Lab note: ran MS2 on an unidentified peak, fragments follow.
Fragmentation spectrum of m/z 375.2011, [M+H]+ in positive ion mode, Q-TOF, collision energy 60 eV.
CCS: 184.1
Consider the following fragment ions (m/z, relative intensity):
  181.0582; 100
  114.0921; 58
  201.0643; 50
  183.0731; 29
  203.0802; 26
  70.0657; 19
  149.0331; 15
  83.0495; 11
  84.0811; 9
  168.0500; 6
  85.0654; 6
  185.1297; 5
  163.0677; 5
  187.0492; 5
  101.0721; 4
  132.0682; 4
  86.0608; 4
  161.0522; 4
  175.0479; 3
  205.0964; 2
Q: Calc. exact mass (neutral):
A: 374.1930
Q: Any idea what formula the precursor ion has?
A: C17H26F3N4O2+
Q: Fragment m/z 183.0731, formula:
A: C9H9F2N2+
Q: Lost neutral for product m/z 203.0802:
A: C8H16N2O2
Q: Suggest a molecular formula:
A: C17H25F3N4O2
Q: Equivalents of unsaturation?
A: 6
Q: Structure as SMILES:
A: c1c(C(F)(F)F)nc2n1CC(CN(C)CC(=O)NC1CCOCC1)CC2
